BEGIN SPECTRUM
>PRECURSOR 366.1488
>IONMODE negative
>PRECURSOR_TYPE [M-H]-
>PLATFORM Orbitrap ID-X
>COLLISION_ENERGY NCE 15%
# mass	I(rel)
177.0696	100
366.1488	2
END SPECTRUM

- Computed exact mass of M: 367.1566
- Best-fit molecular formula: C17H25N3O4S
- SMILES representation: CNS(=O)(=O)C1CCN(C(=O)NC2COc3c(C)cccc3C2)CC1
